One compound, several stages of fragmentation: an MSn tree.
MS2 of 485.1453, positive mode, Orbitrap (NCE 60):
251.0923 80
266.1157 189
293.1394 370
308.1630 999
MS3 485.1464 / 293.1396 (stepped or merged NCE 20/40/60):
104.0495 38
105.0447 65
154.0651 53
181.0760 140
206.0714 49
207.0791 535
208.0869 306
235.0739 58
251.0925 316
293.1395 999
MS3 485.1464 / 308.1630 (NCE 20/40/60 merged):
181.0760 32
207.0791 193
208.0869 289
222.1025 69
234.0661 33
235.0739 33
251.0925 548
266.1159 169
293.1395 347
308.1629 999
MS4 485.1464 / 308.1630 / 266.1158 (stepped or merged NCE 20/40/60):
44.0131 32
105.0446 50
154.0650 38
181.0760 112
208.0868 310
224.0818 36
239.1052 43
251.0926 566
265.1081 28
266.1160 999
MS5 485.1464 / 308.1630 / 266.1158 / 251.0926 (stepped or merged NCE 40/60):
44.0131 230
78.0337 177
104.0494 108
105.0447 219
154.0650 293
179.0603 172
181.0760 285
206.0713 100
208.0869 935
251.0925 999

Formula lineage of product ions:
C24H23F2N4O3S+, minus C7H6F2O2S gives C17H17N4O+
{"adduct": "[M+H]+", "formula": "C24H22F2N4O3S", "class": "Organoheterocyclic compounds > Benzimidazoles > Phenylbenzimidazoles", "name": "4-[5-(3,5-DIFLUOROBENZENESULFONAMIDO)-1-METHYL-1H-1,3-BENZODIAZOL-2-YL]-N-(PROPAN-2-YL)BENZAMIDE", "smiles": "CC(C)NC(=O)c1ccc(-c2nc3cc(NS(=O)(=O)c4cc(F)cc(F)c4)ccc3n2C)cc1"}
